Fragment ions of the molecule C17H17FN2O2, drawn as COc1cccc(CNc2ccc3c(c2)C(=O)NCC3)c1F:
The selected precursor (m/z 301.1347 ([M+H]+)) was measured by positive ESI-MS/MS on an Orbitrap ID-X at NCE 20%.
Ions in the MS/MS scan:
301.135 : 30 / 281.129 : 4 / 258.129 : 5 / 175.087 : 15 / 161.071 : 6 / 139.055 : 100
